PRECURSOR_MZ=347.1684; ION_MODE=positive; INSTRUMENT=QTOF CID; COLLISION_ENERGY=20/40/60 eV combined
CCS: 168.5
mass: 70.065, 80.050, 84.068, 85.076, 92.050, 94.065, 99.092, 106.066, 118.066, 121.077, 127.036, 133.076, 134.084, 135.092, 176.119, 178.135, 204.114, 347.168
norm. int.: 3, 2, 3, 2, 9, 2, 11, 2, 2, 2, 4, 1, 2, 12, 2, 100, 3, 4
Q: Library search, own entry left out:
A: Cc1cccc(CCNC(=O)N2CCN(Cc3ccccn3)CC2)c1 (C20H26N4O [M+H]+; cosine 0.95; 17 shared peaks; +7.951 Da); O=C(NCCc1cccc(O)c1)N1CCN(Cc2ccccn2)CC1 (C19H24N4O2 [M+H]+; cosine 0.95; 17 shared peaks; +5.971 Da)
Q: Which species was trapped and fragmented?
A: [M+H]+
Q: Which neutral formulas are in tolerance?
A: C18H20F2N4O (+1.8 ppm), C10H27N4O7P (-1.8 ppm), C20H26O3S (+2.5 ppm), C18H23FN4S (-4.7 ppm); 58 CHNOPSFCl formulas within 10 ppm
Q: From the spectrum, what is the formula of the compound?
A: C18H20F2N4O
Q: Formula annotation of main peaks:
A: 135.092 C8H11N2+, 127.036 C7H5F2+, 99.092 C5H11N2+, 92.050 C6H6N+
Q: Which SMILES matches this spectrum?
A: O=C(NCc1cc(F)ccc1F)N1CCN(Cc2ccccn2)CC1
